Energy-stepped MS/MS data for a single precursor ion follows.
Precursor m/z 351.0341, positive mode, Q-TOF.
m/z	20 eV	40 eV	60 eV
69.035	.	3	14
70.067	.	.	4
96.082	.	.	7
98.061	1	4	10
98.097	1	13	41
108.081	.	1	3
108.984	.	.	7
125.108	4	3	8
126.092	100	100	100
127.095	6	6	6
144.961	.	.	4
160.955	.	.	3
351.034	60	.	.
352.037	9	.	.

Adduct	[M+H]+
Formula	C13H16Cl2N2O3S
Smiles	CC(CN1CCCC1=O)NS(=O)(=O)c1c(Cl)cccc1Cl
Name	2,6-dichloro-N-[1-(2-oxopyrrolidin-1-yl)propan-2-yl]benzene-1-sulfonamide
